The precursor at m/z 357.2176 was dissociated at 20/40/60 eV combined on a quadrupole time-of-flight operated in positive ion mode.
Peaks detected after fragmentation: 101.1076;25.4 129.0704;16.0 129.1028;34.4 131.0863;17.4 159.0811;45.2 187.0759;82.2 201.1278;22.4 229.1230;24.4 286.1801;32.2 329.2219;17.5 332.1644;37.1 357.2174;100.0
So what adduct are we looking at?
[M+H]+
Which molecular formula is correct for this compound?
C21H28N2O3
Structure, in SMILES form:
CC(C)c1ccc2c(c1)C1(CCO2)CC1C(=O)N1CCCNC(=O)C1C
